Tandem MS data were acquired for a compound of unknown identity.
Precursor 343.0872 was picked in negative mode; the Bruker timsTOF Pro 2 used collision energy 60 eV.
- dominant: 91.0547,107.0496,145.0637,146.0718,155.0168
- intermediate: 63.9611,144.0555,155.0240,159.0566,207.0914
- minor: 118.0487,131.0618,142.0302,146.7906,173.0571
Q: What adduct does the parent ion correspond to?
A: [M-H]-
Q: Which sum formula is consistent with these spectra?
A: C16H16N4O3S
Q: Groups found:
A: aniline nitrogen, sulfonamide, benzene ring
Q: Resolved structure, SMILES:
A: Cc1ccc(S(=O)(=O)Nc2cccc(-n3cn[nH]c3=O)c2C)cc1
